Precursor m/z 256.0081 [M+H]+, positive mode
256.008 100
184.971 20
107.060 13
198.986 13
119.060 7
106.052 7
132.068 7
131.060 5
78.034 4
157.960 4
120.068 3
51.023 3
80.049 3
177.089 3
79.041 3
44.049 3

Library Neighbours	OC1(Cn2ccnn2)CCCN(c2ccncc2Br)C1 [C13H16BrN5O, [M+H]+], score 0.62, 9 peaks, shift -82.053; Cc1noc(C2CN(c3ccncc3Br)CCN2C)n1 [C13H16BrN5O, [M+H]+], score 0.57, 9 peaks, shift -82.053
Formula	C9H10BrN3O
Fragments	198.986 C7H8BrN2+; 184.971 C6H6BrN2+; 119.060 C7H7N2+; 107.060 C6H7N2+; 106.052 C6H6N2+
Smiles	O=C1CN(c2cncc(Br)c2)CCN1
Instrument	Orbitrap ID-X, MSn scans merged into one pseudo-MS2
Collision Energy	merged NCE 20/40/45/60
